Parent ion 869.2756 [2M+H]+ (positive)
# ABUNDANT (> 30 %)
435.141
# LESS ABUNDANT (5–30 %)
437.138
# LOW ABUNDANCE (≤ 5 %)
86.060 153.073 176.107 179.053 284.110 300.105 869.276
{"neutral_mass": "434.1334", "formula": "C21H26N2O4S2", "name": "N-{[4-(morpholine-4-sulfonyl)phenyl]methyl}-4H,5H,6H,7H,8H-cyclohepta[b]thiophene-2-carboxamide", "smiles": "O=C(NCc1ccc(S(=O)(=O)N2CCOCC2)cc1)c1cc2c(s1)CCCCC2", "instrument": "Bruker timsTOF Pro 2", "collision_energy": "20/40/60 eV combined", "ccs": "287.1"}
